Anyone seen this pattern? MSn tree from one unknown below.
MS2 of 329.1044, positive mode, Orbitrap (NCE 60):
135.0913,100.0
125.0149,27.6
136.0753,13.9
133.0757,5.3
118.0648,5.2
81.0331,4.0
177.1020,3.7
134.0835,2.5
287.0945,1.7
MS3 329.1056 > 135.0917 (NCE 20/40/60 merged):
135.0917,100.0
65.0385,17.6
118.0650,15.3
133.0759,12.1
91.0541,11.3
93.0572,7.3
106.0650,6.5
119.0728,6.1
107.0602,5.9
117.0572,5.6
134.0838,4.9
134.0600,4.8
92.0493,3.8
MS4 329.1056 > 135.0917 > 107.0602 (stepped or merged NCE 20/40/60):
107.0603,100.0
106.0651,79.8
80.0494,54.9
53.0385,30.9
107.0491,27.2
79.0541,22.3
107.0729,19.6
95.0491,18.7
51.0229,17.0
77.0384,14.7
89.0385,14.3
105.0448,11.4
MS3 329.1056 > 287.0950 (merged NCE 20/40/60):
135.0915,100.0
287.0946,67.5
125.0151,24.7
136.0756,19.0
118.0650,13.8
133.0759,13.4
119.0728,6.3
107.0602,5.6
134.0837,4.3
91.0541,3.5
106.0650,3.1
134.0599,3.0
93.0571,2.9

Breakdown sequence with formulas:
C18H18ClN2O2+ -(C10H7ClO2)-> C8H11N2+ -(C2H4)-> C6H7N2+
C18H18ClN2O2+ -(C2H2O)-> C16H16ClN2O+
Q: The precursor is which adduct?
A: [M+H]+
Q: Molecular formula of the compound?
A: C18H17ClN2O2
Q: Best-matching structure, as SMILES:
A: CC(=O)N1CCc2ccc(NC(=O)Cc3ccc(Cl)cc3)cc21
